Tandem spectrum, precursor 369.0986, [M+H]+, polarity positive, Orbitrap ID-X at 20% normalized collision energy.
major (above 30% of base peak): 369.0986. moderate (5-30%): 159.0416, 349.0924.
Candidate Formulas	C13H13F5N4O3 (+1.5 ppm), C16H15F3N4OS (-1.5 ppm), C10H15ClF2N8O3 (-2.8 ppm), C11H24ClF2N2O3PS (+3.1 ppm), C20H16O7 (+4.7 ppm); 71 CHNOPSFCl formulas within 5 ppm
Formula	C16H15F3N4OS
Precursor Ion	C16H16F3N4OS+
Neutral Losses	FH (hydrogen fluoride) to 349.0924
Smiles	CCCc1cc(=O)nc2[nH]nc(SCc3cccc(C(F)(F)F)c3)n12
